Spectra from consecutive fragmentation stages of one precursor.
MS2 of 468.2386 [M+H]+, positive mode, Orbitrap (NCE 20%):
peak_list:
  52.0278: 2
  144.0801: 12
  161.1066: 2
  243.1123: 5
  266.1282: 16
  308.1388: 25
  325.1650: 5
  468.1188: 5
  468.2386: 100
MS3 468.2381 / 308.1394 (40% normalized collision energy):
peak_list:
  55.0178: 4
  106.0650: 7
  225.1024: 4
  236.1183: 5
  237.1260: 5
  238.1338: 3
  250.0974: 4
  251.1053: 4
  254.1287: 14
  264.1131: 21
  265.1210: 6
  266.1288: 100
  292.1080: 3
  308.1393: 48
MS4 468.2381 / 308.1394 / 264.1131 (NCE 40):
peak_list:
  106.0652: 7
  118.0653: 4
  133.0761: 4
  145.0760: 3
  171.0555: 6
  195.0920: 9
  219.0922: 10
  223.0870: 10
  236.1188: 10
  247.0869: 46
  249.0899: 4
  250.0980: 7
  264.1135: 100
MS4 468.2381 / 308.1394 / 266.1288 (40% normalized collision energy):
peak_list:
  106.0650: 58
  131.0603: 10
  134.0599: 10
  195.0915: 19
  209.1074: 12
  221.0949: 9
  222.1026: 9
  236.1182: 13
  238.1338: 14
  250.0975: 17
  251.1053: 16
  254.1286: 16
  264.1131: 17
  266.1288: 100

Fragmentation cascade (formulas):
C28H30N5O2+, minus C10H12N2 gives C18H18N3O2+, minus C2H4O gives C16H14N3O+
C28H30N5O2+, minus C10H12N2 gives C18H18N3O2+, minus C2H2O gives C16H16N3O+
Formula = C28H29N5O2
Smiles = COc1nc2c(c(C)nn2-c2ccccc2)c(C)c1CCC(=O)NCCc1c[nH]c2ccccc12
Name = N-[2-(1H-INDOL-3-YL)ETHYL]-3-{6-METHOXY-3,4-DIMETHYL-1-PHENYL-1H-PYRAZOLO[3,4-B]PYRIDIN-5-YL}PROPANAMIDE
